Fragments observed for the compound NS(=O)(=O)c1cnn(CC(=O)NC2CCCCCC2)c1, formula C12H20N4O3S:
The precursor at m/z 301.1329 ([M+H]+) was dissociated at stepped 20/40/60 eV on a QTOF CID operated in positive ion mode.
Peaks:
s (> 30 %): 160.0182, 188.0131, 205.0397, 284.1070
m (5–30 %): 97.1021, 301.1339
w (≤ 5 %): 85.0410, 95.0867, 130.9918, 206.0236
